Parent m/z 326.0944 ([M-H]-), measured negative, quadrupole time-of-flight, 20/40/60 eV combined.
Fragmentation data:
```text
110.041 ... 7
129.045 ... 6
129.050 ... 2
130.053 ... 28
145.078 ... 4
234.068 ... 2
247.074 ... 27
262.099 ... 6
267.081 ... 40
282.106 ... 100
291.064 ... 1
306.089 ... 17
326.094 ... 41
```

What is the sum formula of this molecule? C17H14FN3O3
In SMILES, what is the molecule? Cc1nc2cc(C(=O)Nc3cc(C(=O)O)ccc3F)ccc2n1C
